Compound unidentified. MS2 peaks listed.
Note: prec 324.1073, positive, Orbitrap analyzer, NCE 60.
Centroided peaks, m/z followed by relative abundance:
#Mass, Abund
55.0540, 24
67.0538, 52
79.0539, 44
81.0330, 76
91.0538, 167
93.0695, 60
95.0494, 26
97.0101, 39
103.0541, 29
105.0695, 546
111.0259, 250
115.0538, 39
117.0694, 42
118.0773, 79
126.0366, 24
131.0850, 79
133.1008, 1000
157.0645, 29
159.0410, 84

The [M+H]+ assignment implies a neutral mass of 324.1073 - 1.0073 = 323.1000 Da.
The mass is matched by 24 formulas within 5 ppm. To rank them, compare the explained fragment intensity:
C16H18FNO3S +2.7 ppm, 96%
C16H21NO2S2 -4.2 ppm, 96%
C12H17N7S2 +4.1 ppm, 95%
Coverage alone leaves C16H21NO2S2 and C16H18FNO3S tied. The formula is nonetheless C16H21NO2S2 (-4.2 ppm, RDBE 7).
With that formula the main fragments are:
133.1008 C10H13+, loss of C6H9NO2S2
131.0850 C10H11+, loss of C6H11NO2S2
118.0773 C9H10+, loss of C7H12NO2S2
117.0694 C9H9+, loss of C7H13NO2S2
111.0259 C6H7S+, loss of C10H15NO2S
Assign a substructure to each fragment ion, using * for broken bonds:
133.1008 *c1c(C)c(C)cc(C)c1C
131.0850 *c1c(C)c(C)cc(C)c1C
111.0259 *CCc1ccsc1
Taken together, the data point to Cc1cc(C)c(C)c(S(=O)(=O)NCCc2ccsc2)c1C (C16H21NO2S2).
